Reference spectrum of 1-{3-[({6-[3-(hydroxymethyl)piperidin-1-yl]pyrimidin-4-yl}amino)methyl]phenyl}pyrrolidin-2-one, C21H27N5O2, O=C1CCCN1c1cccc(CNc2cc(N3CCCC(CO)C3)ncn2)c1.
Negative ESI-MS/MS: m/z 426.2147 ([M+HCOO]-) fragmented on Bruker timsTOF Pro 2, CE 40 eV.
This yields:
mz,intensity
350.200,999
380.208,378
381.200,58
351.183,22
CCS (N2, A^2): 211.2
